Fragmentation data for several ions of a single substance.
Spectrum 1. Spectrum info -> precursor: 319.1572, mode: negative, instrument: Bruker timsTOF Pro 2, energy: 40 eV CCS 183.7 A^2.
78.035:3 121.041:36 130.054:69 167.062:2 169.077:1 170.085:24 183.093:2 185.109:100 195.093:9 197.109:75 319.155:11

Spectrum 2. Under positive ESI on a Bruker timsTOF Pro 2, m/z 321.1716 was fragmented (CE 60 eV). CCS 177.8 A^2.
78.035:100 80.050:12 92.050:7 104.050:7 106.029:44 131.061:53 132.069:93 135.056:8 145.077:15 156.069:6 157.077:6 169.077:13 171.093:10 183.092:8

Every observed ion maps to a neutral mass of 320.1645 from 319.1572 as [M-H]-; 320.1643 from 321.1716 as [M+H]+.
1. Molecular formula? C19H20N4O
2. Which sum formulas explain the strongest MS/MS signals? from the [M+H]+ precursor, 145.077 C9H9N2+, 132.069 C8H8N2+, 131.061 C8H7N2+, 106.029 C6H4NO+, 78.035 C5H4N+
3. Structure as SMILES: O=C(c1ccncc1)N1CCC(Cc2nc3ccccc3[nH]2)CC1
